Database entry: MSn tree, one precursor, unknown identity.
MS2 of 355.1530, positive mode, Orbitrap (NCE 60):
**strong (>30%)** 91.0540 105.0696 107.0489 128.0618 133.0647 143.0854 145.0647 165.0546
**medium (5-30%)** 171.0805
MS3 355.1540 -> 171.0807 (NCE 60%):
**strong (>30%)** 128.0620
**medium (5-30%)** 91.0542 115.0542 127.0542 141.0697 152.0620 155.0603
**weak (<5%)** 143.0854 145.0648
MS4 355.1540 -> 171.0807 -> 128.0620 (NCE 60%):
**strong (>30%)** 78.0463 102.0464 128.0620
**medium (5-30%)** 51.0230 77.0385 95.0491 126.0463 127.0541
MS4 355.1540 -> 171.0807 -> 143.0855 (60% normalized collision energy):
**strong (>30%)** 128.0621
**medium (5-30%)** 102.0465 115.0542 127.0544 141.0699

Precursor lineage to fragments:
C21H23O5+ -(C9H12O4)-> C12H11O+ -(C2H3O)-> C10H8+
C21H23O5+ -(C9H12O4)-> C12H11O+ -(CO)-> C11H11+
{"adduct": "[M+H]+", "formula": "C21H22O5", "smiles": "CC1c2cc(C=CC)cc(OC)c2OC1c1cc(OC)c2c(c1)OCO2", "name": "4-methoxy-6-[7-methoxy-3-methyl-5-[(E)-prop-1-enyl]-2,3-dihydro-1-benzofuran-2-yl]-1,3-benzodioxole"}
